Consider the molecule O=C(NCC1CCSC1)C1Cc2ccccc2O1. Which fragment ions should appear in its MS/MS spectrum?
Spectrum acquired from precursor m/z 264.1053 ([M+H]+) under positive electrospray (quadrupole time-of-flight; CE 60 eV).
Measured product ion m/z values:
high, 30-100% | 91.055 [C7H7+]
mid, 5-30% | 65.039 [C5H5+], 101.042 [C5H9S+]
low, 0-5% | 119.049 [C8H7O+]
CCS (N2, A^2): 159.8
